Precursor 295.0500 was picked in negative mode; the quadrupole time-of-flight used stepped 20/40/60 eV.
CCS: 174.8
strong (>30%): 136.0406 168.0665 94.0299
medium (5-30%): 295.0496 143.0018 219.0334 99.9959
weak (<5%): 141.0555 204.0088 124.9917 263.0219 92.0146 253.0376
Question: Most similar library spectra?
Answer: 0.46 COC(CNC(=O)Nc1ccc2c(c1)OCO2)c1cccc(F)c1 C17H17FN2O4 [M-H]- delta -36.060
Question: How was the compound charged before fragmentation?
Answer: [M-H]-
Question: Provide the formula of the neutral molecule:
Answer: C13H13ClN2O4
Question: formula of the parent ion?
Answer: C13H12ClN2O4-
Question: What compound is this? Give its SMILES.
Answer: COC(=O)c1cc(CNC(=O)c2cc(Cl)c[nH]2)oc1C
